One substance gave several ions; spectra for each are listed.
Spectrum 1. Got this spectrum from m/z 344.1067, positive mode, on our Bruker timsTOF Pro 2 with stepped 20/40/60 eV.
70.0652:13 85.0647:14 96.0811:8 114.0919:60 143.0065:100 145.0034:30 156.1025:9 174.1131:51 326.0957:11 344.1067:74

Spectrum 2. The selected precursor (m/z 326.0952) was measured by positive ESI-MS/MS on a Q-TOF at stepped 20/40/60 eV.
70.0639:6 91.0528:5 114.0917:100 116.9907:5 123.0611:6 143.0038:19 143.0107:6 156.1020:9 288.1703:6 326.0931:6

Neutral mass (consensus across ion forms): 343.0994 from 344.1067 as [M+H]+; 343.0985 from 326.0952 as [M+H-H2O]+
Q: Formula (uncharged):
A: C16H19ClFNO4
Q: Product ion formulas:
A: from the [M+H]+ precursor, 174.1131 C8H16NO3+, 143.0065 C7H5ClF+, 114.0919 C6H12NO+, 85.0647 C5H9O+, 70.0652 C4H8N+
Q: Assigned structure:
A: O=C(O)CCN(CC1CCCO1)C(=O)Cc1c(F)cccc1Cl
